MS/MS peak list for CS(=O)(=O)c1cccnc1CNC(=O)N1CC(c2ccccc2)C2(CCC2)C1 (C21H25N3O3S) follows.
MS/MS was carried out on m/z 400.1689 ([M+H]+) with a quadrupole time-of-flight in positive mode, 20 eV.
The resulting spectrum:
> 30 %: [400.1702 [C21H26N3O3S+] 188.1442 [C13H18N+] 213.0336]
5–30 %: [214.1239 [C14H16NO+]]
≤ 5 %: [157.1022 [C12H13+] 171.1177 [C13H15+]]
CCS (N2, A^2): 199.5
